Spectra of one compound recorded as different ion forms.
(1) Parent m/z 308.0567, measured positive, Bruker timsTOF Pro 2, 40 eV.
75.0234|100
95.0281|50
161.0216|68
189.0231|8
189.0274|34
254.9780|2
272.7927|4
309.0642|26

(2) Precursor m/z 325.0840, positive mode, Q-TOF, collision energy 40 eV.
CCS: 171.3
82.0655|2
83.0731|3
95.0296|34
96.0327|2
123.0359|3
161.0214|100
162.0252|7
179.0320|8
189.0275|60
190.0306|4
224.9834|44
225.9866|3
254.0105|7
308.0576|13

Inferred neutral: 324.0760 from 308.0567 as [M+H-NH3]+, 324.0767 from 325.0840 as [M+H]+
What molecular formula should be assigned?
C12H15F3N2O3S
Main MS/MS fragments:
from the [M+H-NH3]+ precursor, 161.0216 C7H4F3O+; 75.0234 C6H3+
Which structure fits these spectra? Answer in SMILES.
NC1CCCN(S(=O)(=O)c2cccc(OC(F)(F)F)c2)C1
